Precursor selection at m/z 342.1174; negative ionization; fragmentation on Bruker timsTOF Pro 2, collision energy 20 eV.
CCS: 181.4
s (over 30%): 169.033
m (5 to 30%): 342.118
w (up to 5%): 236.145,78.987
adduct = [M-H]-
candidate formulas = C19H21NO3S (+1.3 ppm), C9H19F2N7O3S (+2.5 ppm), C14H22ClN5OS (+3.8 ppm), C9H16F3N7O4 (+9.0 ppm); 64 CHNOPSFCl formulas within 10 ppm
formula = C19H21NO3S
precursor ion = C19H20NO3S-
fragments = 169.033 C8H9O2S-
groups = amide; sulfone; benzene ring
smiles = Cc1ccccc1S(=O)(=O)CC(=O)NC(c1ccccc1)C1CC1
